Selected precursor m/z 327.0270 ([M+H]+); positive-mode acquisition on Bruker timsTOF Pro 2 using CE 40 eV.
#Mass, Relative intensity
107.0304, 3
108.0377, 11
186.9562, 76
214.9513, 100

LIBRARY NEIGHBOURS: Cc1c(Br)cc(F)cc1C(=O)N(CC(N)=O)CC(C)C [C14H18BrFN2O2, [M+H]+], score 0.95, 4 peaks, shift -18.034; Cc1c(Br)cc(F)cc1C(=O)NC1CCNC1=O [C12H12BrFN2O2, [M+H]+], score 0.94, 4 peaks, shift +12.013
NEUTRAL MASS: 326.0179
FORMULA: C12H12BrFN4O
FRAGMENTS: 214.9513 C8H5BrFO+, 186.9562 C7H5BrF+, 108.0377 C7H5F+
SMILES: Cc1c(Br)cc(F)cc1C(=O)NCc1cn(C)nn1
